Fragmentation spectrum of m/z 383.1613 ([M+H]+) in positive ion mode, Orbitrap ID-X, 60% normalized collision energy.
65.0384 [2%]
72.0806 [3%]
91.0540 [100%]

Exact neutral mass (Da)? 382.1540. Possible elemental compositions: C18H23FN2O6 (0.0 ppm), C22H26N2S2 (+0.7 ppm), C16H23ClF4N4 (-1.9 ppm), C11H20F6N6O2 (-3.1 ppm); 54 CHNOPSFCl formulas within 5 ppm. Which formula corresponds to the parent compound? C18H23FN2O6. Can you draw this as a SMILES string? CC(C)C(NC(=O)OCc1ccccc1)C(=O)NC(CC(=O)O)C(=O)CF.
